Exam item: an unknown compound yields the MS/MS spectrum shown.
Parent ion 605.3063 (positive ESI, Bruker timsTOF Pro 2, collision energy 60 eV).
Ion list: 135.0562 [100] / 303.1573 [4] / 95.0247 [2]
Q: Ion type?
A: [2M+H]+
Q: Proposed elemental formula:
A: C14H18N6O2
Q: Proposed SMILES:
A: O=C(c1cnn(C2CC2)c1)N1CCC(c2nc(=O)[nH][nH]2)CC1
Q: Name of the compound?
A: 5-[1-(1-cyclopropyl-1H-pyrazole-4-carbonyl)piperidin-4-yl]-2,3-dihydro-1H-1,2,4-triazol-3-one
